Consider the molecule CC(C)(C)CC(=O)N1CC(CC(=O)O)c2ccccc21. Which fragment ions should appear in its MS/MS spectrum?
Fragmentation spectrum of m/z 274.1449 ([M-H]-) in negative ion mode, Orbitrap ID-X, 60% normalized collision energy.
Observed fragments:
57.0340	16
116.0501	62
130.0656	100
132.0814	36
